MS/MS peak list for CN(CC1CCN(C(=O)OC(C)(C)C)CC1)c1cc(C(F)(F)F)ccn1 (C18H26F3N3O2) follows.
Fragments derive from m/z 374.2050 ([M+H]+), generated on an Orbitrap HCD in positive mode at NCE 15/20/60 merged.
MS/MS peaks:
over 30%: 318.1422, 274.1525, 98.0960. up to 5%: 374.2037, 189.0631, 142.0858, 69.0695, 56.0492.
